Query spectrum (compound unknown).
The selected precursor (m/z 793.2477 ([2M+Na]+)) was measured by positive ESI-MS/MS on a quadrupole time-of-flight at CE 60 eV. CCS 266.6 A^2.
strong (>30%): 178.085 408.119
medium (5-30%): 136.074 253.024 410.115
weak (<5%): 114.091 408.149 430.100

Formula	C18H24ClNO6
Groups	carboxylic acid, amide, methoxy, benzene ring, aryl chloride
Smiles	CCOc1c(Cl)cc(C(=O)N(CCC(=O)O)C2CCOCC2)cc1OC
Name	3-[1-(3-chloro-4-ethoxy-5-methoxyphenyl)-N-(oxan-4-yl)formamido]propanoic acid
